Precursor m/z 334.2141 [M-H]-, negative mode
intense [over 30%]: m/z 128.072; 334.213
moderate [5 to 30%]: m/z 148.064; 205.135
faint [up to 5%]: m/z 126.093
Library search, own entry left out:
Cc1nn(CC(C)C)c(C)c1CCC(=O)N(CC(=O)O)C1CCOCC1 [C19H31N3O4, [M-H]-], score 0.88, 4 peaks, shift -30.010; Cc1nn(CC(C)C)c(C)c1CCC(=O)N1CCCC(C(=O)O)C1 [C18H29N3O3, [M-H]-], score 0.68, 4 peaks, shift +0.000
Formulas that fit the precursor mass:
C18H29N3O3 (+1.4 ppm), C15H33N3O3S (-8.6 ppm), C16H28F3N3O (+8.7 ppm); 16 CHNOPSFCl formulas within 10 ppm
Give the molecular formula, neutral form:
C18H29N3O3
RDBE:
6
Putative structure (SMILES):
Cc1nn(CC(C)C)c(C)c1CCC(=O)N1CCCCC1C(=O)O
Instrument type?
Bruker timsTOF Pro 2
CE:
stepped 20/40/60 eV
Collision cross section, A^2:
187.7
